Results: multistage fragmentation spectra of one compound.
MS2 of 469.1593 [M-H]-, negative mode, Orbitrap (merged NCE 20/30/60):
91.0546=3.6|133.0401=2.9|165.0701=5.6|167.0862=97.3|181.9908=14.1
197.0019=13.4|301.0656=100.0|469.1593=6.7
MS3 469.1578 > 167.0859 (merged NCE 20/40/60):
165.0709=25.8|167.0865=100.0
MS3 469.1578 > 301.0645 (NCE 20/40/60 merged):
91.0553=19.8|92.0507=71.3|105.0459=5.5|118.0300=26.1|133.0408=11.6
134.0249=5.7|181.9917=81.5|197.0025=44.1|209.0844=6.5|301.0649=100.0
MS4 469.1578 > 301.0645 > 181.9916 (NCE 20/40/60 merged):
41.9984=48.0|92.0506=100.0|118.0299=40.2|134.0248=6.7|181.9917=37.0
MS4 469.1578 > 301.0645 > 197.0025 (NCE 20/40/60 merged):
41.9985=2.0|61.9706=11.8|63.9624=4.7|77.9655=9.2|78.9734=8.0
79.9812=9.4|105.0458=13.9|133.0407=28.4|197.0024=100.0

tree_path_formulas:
C28H25N2O3S- -(C13H12)-> C15H13N2O3S- -(C8H9N)-> C7H4NO3S-
C28H25N2O3S- -(C13H12)-> C15H13N2O3S- -(C8H8)-> C7H5N2O3S-
FORMULA: C28H26N2O3S
SMILES: O=C(Nc1ccc(S(=O)(=O)NCCc2ccccc2)cc1)C(c1ccccc1)c1ccccc1
